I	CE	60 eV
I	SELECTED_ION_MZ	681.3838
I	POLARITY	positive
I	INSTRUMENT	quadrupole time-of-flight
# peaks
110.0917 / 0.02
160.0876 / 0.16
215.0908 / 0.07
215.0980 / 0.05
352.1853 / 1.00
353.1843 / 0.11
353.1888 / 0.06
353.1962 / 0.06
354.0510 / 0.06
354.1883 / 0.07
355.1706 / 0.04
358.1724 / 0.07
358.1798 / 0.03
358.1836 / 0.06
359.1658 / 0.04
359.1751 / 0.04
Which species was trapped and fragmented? [2M+Na]+. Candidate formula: C16H23N7O. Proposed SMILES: CCc1nc2n(n1)CCCC2NC(=O)Nc1ccc(N(C)C)nc1.
